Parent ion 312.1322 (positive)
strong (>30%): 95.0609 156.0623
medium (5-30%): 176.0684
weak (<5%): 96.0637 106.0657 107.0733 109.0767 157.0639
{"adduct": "[M+H]+", "formula": "C15H16F3N3O", "fragments": "176.0684 C8H9F3N+, 156.0623 C8H8F2N+, 95.0609 C5H7N2+", "smiles": "Cc1cc(NC(=O)CCc2cnn(C)c2)ccc1C(F)(F)F", "instrument": "Bruker timsTOF Pro 2", "collision_energy": "40 eV", "ccs": "181.0"}
